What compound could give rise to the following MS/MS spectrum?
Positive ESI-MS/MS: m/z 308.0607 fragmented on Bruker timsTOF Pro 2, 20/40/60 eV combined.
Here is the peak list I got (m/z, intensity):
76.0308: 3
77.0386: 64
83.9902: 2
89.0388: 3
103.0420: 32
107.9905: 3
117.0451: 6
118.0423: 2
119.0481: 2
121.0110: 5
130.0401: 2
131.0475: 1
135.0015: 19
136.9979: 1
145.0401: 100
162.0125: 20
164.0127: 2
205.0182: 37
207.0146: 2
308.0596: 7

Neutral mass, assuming [M+H]+: 308.0607 - 1.0073 = 307.0534 Da.
Within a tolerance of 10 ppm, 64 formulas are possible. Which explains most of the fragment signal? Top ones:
C7H11ClFN9S +1.2 ppm, 98%
C12H10FN5O2S -1.6 ppm, 98%
C9H8F3N5O4 +1.9 ppm, 95%
C15H9N5OS +2.1 ppm, 98%
Result: C15H9N5OS (+2.1 ppm, RDBE 14). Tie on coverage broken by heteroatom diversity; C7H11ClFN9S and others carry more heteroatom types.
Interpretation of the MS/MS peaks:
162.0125 C7H4N3S+, loss of C8H6N2O
145.0401 C8H5N2O+, loss of C7H5N3S
117.0451 C7H5N2+, loss of C8H5N3OS
77.0386 C6H5+, loss of C9H5N5OS; phenyl
76.0308 C6H4+, loss of C9H6N5OS
Compound: 2-phenyl-5-{pyrido[2,3-b]pyrazin-6-ylsulfanyl}-1,3,4-oxadiazole. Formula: C15H9N5OS. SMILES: c1ccc(-c2nnc(Sc3ccc4nccnc4n3)o2)cc1.
